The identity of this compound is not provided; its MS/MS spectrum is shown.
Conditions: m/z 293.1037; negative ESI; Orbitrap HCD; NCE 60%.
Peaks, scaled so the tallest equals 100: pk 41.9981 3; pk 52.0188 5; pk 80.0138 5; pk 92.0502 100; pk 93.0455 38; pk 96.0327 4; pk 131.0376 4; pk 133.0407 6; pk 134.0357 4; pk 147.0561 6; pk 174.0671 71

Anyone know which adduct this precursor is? [M-H]-. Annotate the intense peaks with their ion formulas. 174.0671 C9H8N3O-, 92.0502 C6H6N-, 80.0138 C4H2NO-. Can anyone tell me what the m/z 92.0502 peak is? C6H6N-. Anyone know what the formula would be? C16H14N4O2. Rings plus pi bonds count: 12. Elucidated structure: [nH]1c(C)c(C(=O)Nc2ccccc2)c(=O)n1-c1ccccn1. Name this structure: DMT1 blocker 1.
